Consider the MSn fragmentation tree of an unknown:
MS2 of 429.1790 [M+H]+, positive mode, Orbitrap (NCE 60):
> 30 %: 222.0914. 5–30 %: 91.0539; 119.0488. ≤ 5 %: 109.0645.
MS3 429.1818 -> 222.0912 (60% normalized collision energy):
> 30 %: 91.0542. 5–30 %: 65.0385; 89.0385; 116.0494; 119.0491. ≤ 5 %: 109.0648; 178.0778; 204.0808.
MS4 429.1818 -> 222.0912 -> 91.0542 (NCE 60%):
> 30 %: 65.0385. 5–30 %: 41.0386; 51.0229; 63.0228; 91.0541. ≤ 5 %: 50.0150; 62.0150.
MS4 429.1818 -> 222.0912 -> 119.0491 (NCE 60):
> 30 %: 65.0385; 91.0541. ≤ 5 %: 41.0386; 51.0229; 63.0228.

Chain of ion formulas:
C26H25N2O4+ -(C11H13NO3)-> C15H12NO+ -(C8H5NO)-> C7H7+
C26H25N2O4+ -(C11H13NO3)-> C15H12NO+ -(C7H5N)-> C8H7O+
From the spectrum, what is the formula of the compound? C26H24N2O4. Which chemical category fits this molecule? Carboxylic acids and derivatives. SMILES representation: COC(=O)C(Cc1ccccc1)NC(=O)C(c1ccccc1)N1Cc2ccccc2C1=O.
